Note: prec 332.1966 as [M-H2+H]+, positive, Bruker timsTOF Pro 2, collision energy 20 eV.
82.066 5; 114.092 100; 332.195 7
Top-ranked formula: C18H27N3O3. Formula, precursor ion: C18H26N3O3+. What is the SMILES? COc1cc(C(=O)N2CC(OC)CC2CN2CCCC2)cc(C)n1.
